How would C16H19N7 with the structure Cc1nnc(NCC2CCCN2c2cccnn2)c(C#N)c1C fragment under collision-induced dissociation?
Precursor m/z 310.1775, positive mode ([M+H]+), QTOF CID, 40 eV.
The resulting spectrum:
mz,intensity,formula
81.045,27,C4H5N2+
96.056,23,C4H6N3+
108.056,360,C5H6N3+
120.056,95,C6H6N3+
134.072,131,C7H8N3+
149.059,37,
149.083,31,C7H9N4+
161.083,34,C8H9N4+
162.103,999,C9H12N3+
